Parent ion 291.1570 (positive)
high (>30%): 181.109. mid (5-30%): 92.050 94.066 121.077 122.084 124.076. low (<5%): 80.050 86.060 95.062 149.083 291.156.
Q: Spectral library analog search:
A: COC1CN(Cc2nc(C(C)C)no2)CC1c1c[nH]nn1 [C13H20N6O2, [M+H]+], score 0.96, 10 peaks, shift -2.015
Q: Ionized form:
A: [M+H]+
Q: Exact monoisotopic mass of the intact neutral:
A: 290.1491
Q: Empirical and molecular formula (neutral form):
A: C13H18N6O2
Q: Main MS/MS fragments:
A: 181.109 C8H13N4O+; 149.083 C7H9N4+; 94.066 C6H8N+; 92.050 C6H6N+; 80.050 C5H6N+
Q: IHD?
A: 8
Q: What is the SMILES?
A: COC1CN(Cc2nc(C3CC3)no2)CC1c1c[nH]nn1
Q: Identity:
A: 3-cyclopropyl-5-{[(3S,4S)-3-methoxy-4-(1H-1,2,3-triazol-4-yl)pyrrolidin-1-yl]methyl}-1,2,4-oxadiazole
Q: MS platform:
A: Bruker timsTOF Pro 2
Q: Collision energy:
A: 20/40/60 eV combined
Q: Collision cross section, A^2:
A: 169.3
